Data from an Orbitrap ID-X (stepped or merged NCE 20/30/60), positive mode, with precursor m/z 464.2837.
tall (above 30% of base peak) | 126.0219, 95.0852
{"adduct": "[M+H-2H2O]+", "formula": "C26H45NO6S", "precursor_ion": "C26H42NO4S+", "fragments": "126.0219 C2H8NO3S+; 95.0852 C7H11+", "class": "Steroids and steroid derivatives / Bile acids, alcohols and derivatives", "np_class": "Terpenoids / Steroids / Cholane steroids", "smiles": "CC(CCC(=O)NCCS(=O)(=O)O)C1CCC2C3C(O)CC4CC(O)CCC4(C)C3CCC12C", "main_genus": "Homo"}
